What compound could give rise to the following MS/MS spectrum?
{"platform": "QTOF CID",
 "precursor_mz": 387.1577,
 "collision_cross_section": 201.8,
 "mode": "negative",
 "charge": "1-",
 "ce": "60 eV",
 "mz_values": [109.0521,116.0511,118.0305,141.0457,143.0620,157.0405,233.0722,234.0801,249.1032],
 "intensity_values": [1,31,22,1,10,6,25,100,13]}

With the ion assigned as [M-H]-, the free molecule has mass 387.1577 + 1.0073 = 388.1650.
108 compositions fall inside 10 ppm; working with C21H20N6O2 (+0.5 ppm; RDBE 15).
Key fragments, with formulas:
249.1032 C16H13N2O-, loss of C5H6N4O
233.0722 C15H9N2O-, loss of C6H10N4O
143.0620 C9H7N2-, loss of C12H12N4O2
Annotated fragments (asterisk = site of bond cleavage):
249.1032 *c1cn(-c2ccccc2)nc1-c1ccc(OC)cc1
233.0722 *Oc1ccc(-c2nn(-c3ccccc3)cc2*)cc1
143.0620 *c1cn(-c2ccccc2)nc1*
Annotation: COc1ccc(-c2nn(-c3ccccc3)cc2C(=O)N(C)Cc2nnc[nH]2)cc1, C21H20N6O2
